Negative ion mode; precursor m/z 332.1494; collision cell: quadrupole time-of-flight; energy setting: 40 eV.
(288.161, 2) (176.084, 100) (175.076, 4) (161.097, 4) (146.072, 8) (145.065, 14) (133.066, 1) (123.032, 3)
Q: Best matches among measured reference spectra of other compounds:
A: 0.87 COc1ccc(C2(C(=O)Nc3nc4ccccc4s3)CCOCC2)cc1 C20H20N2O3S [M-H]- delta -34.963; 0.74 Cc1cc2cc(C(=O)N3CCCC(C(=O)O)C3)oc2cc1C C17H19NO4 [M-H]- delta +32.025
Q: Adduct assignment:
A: [M-H]-
Q: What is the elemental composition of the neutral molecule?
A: C18H23NO5
Q: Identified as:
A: 2-({[4-(4-methoxyphenyl)oxan-4-yl]methyl}carbamoyl)cyclopropane-1-carboxylic acid
Q: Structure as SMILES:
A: COc1ccc(C2(CNC(=O)C3CC3C(=O)O)CCOCC2)cc1
